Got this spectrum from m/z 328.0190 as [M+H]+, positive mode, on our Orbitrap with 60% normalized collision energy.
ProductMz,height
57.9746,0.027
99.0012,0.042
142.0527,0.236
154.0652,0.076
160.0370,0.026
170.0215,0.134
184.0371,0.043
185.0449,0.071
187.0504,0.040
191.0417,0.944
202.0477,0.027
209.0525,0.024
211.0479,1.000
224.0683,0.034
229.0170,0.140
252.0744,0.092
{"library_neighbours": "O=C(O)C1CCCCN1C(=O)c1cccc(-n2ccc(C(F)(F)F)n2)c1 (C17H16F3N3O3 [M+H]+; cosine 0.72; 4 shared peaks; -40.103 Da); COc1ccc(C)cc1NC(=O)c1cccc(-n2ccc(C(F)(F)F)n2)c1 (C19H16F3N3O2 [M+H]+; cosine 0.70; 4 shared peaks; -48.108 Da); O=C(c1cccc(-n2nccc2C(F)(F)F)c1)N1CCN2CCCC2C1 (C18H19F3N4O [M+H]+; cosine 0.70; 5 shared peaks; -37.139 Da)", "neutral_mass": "327.0112", "candidate_formulas": "C7H14Cl2F2N3O3P (-0.2 ppm), C8H12ClFN5O2PS (-1.4 ppm), C13H8F3N3S2 (+1.7 ppm), C15H4ClF2N5 (-1.9 ppm), C11H5N9S2 (+2.4 ppm); 45 CHNOPSFCl formulas within 5 ppm", "formula": "C13H8F3N3S2", "fragments": "229.0170 C10H6F3NS+; 99.0012 C3H3N2S+", "groups": "benzene ring, pyridine, trifluoromethyl", "smiles": "Cc1nnc(Sc2ccnc3cc(C(F)(F)F)ccc23)s1"}
